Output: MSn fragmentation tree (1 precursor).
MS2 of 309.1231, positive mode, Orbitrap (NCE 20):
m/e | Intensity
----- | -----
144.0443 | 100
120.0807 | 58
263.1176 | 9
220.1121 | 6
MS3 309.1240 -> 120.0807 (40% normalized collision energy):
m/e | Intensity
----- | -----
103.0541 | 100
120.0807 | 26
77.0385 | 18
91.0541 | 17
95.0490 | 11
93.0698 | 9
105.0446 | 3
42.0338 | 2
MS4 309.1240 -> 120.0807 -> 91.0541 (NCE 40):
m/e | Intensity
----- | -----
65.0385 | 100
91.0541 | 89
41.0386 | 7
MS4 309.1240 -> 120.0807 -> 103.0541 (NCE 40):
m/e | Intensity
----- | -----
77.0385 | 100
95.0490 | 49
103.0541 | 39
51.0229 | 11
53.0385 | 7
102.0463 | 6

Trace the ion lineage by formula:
C18H17N2O3+ -(C10H7NO3)-> C8H10N+ -(CH3N)-> C7H7+
C18H17N2O3+ -(C10H7NO3)-> C8H10N+ -(H3N)-> C8H7+
adduct	[M+H]+
formula	C18H16N2O3
smiles	O=C(NC(Cc1ccccc1)C(=O)O)c1cc2ccccc2[nH]1
